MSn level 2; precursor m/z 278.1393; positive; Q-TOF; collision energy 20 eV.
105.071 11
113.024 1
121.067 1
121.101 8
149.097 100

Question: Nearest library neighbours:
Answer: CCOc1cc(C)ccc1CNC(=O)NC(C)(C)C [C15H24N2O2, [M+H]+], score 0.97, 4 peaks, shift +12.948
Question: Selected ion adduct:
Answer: [M+H]+
Question: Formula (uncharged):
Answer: C15H19NO4
Question: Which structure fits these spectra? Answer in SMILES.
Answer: CCOc1cc(C)ccc1CNC(=O)C1CC1C(=O)O
